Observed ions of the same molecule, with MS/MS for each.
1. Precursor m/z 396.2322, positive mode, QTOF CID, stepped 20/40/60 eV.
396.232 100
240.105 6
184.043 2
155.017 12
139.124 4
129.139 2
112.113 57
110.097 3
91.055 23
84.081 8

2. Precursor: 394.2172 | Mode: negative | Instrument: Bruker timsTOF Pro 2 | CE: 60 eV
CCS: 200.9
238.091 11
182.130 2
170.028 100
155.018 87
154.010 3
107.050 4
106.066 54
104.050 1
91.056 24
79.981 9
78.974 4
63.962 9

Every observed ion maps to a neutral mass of 395.2249 from 396.2322 as [M+H]+, 395.2245 from 394.2172 as [M-H]-.
Q: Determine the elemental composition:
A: C20H33N3O3S
Q: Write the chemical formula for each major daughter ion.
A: from the [M-H]- precursor, 238.091 C12H16NO2S-; 170.028 C7H8NO2S-; 155.018 C7H7O2S-; 106.066 C7H8N-; 91.056 C7H7-
Q: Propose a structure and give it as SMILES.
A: CCN1CCC(NC(=O)C(CC(C)C)NS(=O)(=O)c2ccc(C)cc2)CC1
